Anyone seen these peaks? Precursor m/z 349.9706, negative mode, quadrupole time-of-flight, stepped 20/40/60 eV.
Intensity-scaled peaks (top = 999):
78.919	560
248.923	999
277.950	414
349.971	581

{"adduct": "[M-H]-", "formula": "C11H14BrNO5S", "smiles": "COc1cc(Br)cc(S(=O)(=O)N(C)C(C)C(=O)O)c1"}
